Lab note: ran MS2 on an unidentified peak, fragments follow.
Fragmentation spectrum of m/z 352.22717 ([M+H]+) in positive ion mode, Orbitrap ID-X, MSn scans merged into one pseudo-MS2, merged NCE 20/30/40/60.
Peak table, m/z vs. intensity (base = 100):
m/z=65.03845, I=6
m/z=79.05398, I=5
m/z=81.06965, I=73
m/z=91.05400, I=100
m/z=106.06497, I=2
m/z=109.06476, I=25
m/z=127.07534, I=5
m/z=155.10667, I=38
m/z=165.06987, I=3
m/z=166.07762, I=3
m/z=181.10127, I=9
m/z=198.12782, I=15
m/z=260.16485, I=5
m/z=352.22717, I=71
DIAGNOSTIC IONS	91.05400 = benzyl/tropylium
FORMULA	C23H29NO2
SMILES	CCOC(=O)C1CCC(N(Cc2ccccc2)Cc2ccccc2)CC1
